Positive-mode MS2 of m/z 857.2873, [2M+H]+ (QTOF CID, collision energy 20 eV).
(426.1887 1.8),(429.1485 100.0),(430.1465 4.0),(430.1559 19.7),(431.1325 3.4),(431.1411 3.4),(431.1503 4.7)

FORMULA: C22H24N2O5S
RDBE: 12
